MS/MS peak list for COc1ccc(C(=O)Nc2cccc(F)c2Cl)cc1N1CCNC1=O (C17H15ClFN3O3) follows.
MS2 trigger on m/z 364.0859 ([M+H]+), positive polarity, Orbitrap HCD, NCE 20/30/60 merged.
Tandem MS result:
```text
117.0573	5 C8H7N+
133.0522	8
135.0679	4
148.0757	5 C9H10NO+
176.0581	23
191.0815	5 C10H11N2O2+
193.0973	6 C10H13N2O2+
219.0767	100 C11H11N2O3+
```
